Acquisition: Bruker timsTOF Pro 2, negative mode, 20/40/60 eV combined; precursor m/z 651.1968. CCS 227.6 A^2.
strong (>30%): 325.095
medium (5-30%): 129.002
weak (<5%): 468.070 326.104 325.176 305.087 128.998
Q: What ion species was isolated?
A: [2M-H]-
Q: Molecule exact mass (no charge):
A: 326.1024
Q: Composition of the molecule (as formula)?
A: C11H17F3N4O2S
Q: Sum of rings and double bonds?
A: 4
Q: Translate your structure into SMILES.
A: CC(C)CN(CC(F)(F)F)C(=O)CSc1n[nH]c(=O)n1C
